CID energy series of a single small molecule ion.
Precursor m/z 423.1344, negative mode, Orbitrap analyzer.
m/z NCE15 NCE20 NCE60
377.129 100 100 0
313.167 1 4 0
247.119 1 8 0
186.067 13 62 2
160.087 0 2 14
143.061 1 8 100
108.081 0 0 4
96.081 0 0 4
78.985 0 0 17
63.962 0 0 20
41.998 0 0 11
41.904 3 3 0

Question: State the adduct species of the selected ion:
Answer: [M+HCOO]-
Question: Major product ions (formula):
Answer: 377.129 C17H21N4O4S-; 186.067 C10H8N3O-; 160.087 C9H10N3-; 78.985 CH3O2S-; 63.962 O2S-; 41.998 CNO-
Question: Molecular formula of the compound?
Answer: C17H22N4O4S
Question: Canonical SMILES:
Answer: CC(NC(=O)N1CCOC2(CCS(=O)(=O)C2)C1)c1nc2ccccc2[nH]1
